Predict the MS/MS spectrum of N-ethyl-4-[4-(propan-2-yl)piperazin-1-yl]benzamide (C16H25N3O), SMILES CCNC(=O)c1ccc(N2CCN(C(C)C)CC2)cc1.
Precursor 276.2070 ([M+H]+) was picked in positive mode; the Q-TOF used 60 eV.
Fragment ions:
77.0389 <28> <C6H5+>
91.0542 <27>
103.0546 <23> <C8H7+>
118.0654 <43> <C8H8N+>
119.0730 <51> <C8H9N+>
120.0811 <81> <C8H10N+>
132.0449 <48> <C8H6NO+>
191.1178 <100> <C11H15N2O+>
